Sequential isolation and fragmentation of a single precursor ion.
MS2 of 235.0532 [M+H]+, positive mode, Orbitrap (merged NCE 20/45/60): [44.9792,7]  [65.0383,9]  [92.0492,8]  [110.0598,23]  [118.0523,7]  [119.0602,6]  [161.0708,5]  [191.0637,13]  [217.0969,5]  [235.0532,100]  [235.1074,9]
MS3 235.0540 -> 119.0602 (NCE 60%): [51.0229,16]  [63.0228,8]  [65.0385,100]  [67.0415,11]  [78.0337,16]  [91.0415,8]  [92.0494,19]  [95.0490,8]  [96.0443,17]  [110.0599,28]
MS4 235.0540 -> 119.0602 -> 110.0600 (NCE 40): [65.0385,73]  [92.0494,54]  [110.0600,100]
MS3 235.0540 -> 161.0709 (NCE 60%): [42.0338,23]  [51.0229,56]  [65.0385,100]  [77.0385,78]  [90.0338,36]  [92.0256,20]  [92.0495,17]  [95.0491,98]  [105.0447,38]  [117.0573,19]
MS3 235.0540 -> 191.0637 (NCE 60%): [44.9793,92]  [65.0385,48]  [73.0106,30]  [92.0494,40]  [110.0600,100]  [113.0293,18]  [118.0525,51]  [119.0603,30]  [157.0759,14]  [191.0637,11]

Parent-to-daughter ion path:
C11H11N2O2S+ -(CO2)-> C10H11N2S+
{"formula": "C11H10N2O2S", "smiles": "OC(=O)c1sc(Cc2ccccn2)nc1C"}
